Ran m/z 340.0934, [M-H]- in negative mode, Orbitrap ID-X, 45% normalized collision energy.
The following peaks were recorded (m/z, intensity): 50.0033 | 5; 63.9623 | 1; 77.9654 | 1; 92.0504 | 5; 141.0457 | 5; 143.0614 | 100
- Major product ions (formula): 143.0614 C9H7N2-; 141.0457 C9H5N2-; 92.0504 C6H6N-; 50.0033 C3N-
- Assign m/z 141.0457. C9H5N2-
- What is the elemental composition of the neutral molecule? C15H17F2N3O2S
- Predicted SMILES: S(=O)(=O)(NC1CCC(F)(F)CC1)c1cnn(-c2ccccc2)c1
